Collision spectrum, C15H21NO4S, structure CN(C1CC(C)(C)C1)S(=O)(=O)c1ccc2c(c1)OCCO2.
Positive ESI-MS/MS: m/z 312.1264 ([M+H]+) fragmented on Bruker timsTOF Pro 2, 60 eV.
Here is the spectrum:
Peak m/z | height | annotation
107.013 | 999 | C6H3O2+
135.045 | 279 | C8H7O2+
79.018 | 69 | C5H3O+
77.039 | 68 | C6H5+
151.040 | 30 | 
80.026 | 27 | C5H4O+
CCS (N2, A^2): 169.4
